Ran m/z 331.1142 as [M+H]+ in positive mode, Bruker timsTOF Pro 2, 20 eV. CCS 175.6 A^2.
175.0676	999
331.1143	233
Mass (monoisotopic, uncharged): 330.1063
Possible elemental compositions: C9H15ClN10O2 (+0.4 ppm), C15H15FN6S (+1.9 ppm), C11H20F2N2O5S (+2.5 ppm), C15H10N10 (-6.3 ppm); 71 CHNOPSFCl formulas within 10 ppm
Formula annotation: C15H15FN6S
Peak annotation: 175.0676 C10H8FN2+
Proposed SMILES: c1cc(F)ccc1-n1ccc(CSc2nnc(N)n2CC=C)n1
